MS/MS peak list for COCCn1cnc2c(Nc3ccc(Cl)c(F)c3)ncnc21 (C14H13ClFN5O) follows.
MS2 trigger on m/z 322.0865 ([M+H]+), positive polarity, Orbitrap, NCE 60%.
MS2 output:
59.0489	67	C3H7O+
94.0397	10
112.0502	5
119.0350	3	C5H3N4+
202.0649	7
228.0680	60	C11H7FN5+
229.0759	12
237.0335	8
242.0836	8	C12H9FN5+
247.0181	2	C11H5ClFN4+
264.0447	100	C11H8ClFN5+
278.0604	5	C12H10ClFN5+
